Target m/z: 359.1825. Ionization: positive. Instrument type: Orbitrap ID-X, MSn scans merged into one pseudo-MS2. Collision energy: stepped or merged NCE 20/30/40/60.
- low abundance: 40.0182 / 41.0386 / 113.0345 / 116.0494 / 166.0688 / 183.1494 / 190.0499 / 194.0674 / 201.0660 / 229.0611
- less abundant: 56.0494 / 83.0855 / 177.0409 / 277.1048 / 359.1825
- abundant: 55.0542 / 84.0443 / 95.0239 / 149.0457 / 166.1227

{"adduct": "[M+H]+", "candidate_formulas": "C17H22N6O3 (-0.3 ppm), C16H30Cl2F2N2 (-0.5 ppm), C25H26S (-0.8 ppm), C15H32FO4PS (+2.6 ppm); 32 CHNOPSFCl formulas within 5 ppm", "formula": "C17H22N6O3", "fragments": "277.1048 C11H13N6O3+, 177.0409 C7H5N4O2+, 166.1227 C10H16NO+, 149.0457 C6H5N4O+, 95.0239 C4H3N2O+, 84.0443 C4H6NO+, 83.0855 C6H11+, 55.0542 C4H7+", "smiles": "O=C(Cn1ncn2nccc2c1=O)NC1CC(=O)N(C2CCCCC2)C1"}
